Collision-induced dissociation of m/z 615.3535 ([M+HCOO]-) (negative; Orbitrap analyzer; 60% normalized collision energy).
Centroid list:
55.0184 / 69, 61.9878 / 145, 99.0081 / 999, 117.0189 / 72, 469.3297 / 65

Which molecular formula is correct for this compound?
C34H50O7
Label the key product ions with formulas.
117.0189 C4H5O4-, 99.0081 C4H3O3-, 55.0184 C3H3O-
Hydrogen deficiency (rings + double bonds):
10
Class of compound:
Triterpenoids
Library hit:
carbenoxolone
Output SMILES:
CC1(C(=O)O)CCC2(C)CCC3(C)C(=CC(=O)C4C5(C)CCC(OC(=O)CCC(=O)O)C(C)(C)C5CCC43C)C2C1
